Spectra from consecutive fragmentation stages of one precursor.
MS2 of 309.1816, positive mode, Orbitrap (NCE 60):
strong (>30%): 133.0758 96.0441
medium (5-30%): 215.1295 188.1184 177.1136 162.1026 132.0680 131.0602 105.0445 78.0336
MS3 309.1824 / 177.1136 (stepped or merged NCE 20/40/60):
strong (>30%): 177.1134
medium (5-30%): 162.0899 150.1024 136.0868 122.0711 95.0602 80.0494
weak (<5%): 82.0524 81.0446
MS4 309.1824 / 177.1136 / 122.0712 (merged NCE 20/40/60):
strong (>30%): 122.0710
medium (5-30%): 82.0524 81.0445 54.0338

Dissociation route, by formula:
C17H21N6+, minus C8H8N2 gives C9H13N4+, minus C3H5N gives C6H8N3+
adduct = [M+H]+
formula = C17H20N6
smiles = Cc1cc(N(C)C2CN(c3ccccn3)C2)n2nc(C)cc2n1
